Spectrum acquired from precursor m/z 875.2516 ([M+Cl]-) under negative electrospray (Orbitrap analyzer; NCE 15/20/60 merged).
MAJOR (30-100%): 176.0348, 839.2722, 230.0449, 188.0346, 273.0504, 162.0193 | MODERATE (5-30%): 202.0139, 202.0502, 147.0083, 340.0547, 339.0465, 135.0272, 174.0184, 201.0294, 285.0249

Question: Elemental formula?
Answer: C42H45ClN8O7S
Question: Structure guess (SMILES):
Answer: Cc1sc2c(c1C)C(c1ccc(Cl)cc1)=NC(CC(=O)NCCCCCCCCNC(=O)COc1cccc3c1C(=O)N(C1CCC(=O)NC1=O)C3=O)c1nnc(C)n1-2
Question: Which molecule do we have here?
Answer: dBET6
